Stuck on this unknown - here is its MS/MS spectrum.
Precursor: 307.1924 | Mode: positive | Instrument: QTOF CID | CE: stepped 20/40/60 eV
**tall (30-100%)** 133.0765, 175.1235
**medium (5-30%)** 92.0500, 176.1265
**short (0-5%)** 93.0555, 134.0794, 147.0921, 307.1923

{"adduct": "[M+H]+", "neutral_mass": "306.1844", "formula": "C19H22N4", "rdbe": "11", "smiles": "Cn1c(C2CCCCN2Cc2ccncc2)nc2ccccc21"}
